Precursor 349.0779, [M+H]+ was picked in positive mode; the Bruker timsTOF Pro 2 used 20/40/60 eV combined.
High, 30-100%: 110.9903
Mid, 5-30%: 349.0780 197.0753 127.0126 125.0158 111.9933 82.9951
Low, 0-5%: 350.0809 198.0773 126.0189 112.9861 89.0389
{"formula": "C17H17ClN2O2S", "groups": "amide; benzene ring; piperazine; thiophene; aryl chloride", "smiles": "O=C(Cc1ccc(Cl)cc1)N1CCN(C(=O)c2ccsc2)CC1"}
